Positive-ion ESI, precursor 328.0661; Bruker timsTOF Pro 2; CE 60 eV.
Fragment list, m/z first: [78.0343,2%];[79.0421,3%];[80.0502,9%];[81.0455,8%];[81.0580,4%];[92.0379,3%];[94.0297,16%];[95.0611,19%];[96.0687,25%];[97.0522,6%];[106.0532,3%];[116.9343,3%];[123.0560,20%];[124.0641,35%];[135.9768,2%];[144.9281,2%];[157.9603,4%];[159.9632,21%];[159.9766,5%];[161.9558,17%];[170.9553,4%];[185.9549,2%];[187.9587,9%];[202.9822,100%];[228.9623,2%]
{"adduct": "[M+H]+", "fragments": "202.9822 C6H8BrN2O+, 159.9632 C4H5BrN2+, 124.0641 C6H8N2O+, 123.0560 C6H7N2O+, 96.0687 C5H8N2+", "formula": "C13H18BrN3O2", "rdbe": "6", "smiles": "CC(NC(=O)Nc1cc(=O)n(C)cc1Br)C1CCC1"}
